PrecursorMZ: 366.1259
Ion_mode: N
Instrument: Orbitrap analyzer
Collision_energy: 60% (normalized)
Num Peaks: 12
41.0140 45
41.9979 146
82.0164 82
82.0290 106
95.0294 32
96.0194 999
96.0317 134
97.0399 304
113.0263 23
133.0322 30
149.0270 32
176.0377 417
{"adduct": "[M-H]-", "formula": "C20H18FN3O3", "smiles": "c1c(NC(=O)C(Cc2ccccc2)NC(=O)c2ccc(F)cc2)noc1C"}
